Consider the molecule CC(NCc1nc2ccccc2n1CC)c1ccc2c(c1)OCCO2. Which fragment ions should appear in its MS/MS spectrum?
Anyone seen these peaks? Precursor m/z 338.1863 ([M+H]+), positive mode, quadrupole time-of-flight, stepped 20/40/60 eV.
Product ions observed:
176.119 (14, C10H14N3+), 163.076 (100, C10H11O2+), 159.092 (12, C10H11N2+), 119.050 (6, C8H7O+), 107.050 (3, C7H7O+), 91.055 (21, C7H7+)
